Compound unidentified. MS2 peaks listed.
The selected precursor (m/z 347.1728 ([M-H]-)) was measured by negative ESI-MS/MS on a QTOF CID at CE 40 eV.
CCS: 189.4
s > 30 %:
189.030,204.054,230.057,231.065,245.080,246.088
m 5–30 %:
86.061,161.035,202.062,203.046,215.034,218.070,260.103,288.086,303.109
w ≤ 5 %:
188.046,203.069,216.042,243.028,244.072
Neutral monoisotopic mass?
348.1798
What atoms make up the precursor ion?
C17H23N4O4-
The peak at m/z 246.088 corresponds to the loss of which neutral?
C5H11NO
Which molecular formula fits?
C17H24N4O4
Structure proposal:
CCNC(=O)CN(CC)Cc1nc2cc(OC)c(OC)cc2c(=O)[nH]1
Name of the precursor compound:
2-{[(6,7-dimethoxy-4-oxo-3,4-dihydroquinazolin-2-yl)methyl](ethyl)amino}-N-ethylacetamide
